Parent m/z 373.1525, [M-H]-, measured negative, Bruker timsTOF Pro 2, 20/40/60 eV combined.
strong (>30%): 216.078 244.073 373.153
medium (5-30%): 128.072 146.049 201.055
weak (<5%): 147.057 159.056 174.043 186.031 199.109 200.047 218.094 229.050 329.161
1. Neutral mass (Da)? 374.1590
2. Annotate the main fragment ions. 244.073 C12H10N3O3-, 216.078 C11H10N3O2-, 147.057 C8H7N2O-, 146.049 C8H6N2O-, 128.072 C6H10NO2-
3. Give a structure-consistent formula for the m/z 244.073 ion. C12H10N3O3-
4. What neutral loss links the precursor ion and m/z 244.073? C6H11NO2
5. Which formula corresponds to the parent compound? C18H22N4O5
6. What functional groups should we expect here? carboxylic acid; amide; benzene ring; piperidine; imidazole
7. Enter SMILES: CN(CC(=O)N1CCC(C(=O)O)CC1)C(=O)c1ccc2[nH]c(=O)n(C)c2c1
